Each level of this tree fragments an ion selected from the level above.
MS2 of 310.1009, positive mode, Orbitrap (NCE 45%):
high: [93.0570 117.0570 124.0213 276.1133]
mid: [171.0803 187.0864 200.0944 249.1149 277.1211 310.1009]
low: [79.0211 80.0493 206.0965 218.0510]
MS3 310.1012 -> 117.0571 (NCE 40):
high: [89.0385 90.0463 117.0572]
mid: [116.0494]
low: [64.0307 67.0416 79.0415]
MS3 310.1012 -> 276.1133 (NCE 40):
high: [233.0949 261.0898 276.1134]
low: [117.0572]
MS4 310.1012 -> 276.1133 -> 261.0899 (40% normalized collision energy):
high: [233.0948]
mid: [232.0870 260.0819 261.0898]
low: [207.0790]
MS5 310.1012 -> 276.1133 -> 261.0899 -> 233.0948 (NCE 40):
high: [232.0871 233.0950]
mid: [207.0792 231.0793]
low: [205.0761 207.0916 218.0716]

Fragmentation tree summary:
C17H16N3OS+ -(H2S)-> C17H14N3O+ -(CH3)-> C16H11N3O+ -(CO)-> C15H11N3+
1. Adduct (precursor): [M+H]+
2. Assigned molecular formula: C17H15N3OS
3. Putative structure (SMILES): COc1cccc(-c2ccc(SCc3ccncc3)nn2)c1
